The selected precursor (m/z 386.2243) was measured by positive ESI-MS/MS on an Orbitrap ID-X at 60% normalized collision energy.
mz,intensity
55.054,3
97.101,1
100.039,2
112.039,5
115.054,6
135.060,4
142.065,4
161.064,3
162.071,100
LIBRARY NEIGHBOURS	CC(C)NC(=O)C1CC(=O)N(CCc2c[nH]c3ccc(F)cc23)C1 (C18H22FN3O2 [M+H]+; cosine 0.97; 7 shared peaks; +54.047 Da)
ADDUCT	[M+H]+
FORMULA	C22H28FN3O2
CLASS	Indoles and derivatives / Indoles
SMILES	C1(=O)CC(C(=O)NC2CCCCCC2)CN1CCc1c[nH]c2ccc(F)cc12
